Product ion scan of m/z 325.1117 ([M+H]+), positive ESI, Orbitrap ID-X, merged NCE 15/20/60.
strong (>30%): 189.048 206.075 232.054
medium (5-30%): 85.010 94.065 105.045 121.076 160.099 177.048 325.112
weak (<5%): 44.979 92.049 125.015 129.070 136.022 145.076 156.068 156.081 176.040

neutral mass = 324.1045
precursor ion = C17H17N4OS+
fragments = 232.054 C11H10N3OS+, 206.075 C10H12N3S+, 189.048 C10H9N2S+, 177.048 C9H9N2S+, 145.076 C9H9N2+, 121.076 C7H9N2+, 105.045 C6H5N2+, 94.065 C6H8N+
formula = C17H16N4OS
rdbe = 12
groups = urea; benzene ring; pyridine; thiazole
smiles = O=C(NCCc1csc(-c2ccccn2)n1)Nc1ccccc1
